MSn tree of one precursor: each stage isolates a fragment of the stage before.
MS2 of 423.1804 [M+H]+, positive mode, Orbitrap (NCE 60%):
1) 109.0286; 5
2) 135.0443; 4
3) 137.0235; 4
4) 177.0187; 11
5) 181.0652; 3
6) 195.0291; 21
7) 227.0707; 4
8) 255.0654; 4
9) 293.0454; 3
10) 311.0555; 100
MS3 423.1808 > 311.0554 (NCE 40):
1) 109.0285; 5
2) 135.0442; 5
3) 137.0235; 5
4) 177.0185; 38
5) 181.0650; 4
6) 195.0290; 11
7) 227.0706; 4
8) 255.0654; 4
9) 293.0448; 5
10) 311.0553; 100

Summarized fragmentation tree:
C25H27O6+ -(C8H16)-> C17H11O6+
1. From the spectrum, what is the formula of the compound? C25H26O6
2. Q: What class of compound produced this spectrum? Phenylpropanoids and polyketides > Isoflavonoids > Isoflavans
3. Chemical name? 6,8-Diprenylorobol
4. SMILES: CC(C)=CCc1c(O)c(CC=C(C)C)c2occ(-c3ccc(O)c(O)c3)c(=O)c2c1O
